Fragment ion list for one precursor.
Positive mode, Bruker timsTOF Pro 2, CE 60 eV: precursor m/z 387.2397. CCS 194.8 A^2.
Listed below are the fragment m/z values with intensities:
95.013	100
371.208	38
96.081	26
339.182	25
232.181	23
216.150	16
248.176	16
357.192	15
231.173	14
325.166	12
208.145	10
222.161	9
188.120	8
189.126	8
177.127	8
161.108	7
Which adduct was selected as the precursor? [M+H]+
Formula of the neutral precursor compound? C21H30N4O3
Structure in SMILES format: COCc1cc(N2CCCC(CNC(=O)c3ccco3)C2)nc(C(C)(C)C)n1
